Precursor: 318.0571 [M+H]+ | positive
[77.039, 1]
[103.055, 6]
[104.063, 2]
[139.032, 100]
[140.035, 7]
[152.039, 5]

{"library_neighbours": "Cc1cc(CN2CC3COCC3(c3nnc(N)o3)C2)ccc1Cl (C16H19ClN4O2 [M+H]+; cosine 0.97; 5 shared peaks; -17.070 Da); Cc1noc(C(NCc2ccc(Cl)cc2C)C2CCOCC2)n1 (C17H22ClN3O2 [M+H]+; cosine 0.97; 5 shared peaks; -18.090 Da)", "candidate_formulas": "C13H16ClNO4S (+3.0 ppm), C11H18ClF2NOS2 (+3.7 ppm), C13H10F3NO5 (-4.0 ppm), C13H9FN5O2P (+6.4 ppm), C9H18ClFN3O2PS (-10.0 ppm); 71 CHNOPSFCl formulas within 10 ppm", "formula": "C13H16ClNO4S", "fragments": "152.039 C4H10NO3S+; 139.032 C8H8Cl+; 103.055 C8H7+", "groups": "amide; sulfone; alcohol; benzene ring; aryl chloride", "smiles": "Cc1ccc(CC(=O)NC2CS(=O)(=O)CC2O)c(Cl)c1", "instrument": "Bruker timsTOF Pro 2", "collision_energy": "40 eV", "ccs": "169.4"}
